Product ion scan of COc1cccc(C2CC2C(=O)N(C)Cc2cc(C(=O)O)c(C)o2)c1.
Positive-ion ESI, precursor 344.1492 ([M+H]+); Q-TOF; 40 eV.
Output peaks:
(79.018 m/z, 5) "C5H3O+"; (91.055 m/z, 5) "C7H7+"; (93.034 m/z, 2) "C6H5O+"; (115.055 m/z, 4) "C9H7+"; (121.029 m/z, 56) "C7H5O2+"; (127.055 m/z, 2) "C10H7+"; (129.070 m/z, 3) "C10H9+"; (132.058 m/z, 5) "C9H8O+"; (139.040 m/z, 100) "C7H7O3+"; (143.050 m/z, 3) "C10H7O+"; (144.058 m/z, 8) "C10H8O+"; (147.081 m/z, 18) "C10H11O+"; (157.066 m/z, 10) "C11H9O+"; (160.053 m/z, 71) "C10H8O2+"; (175.077 m/z, 42) "C11H11O2+"
CCS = 260.7
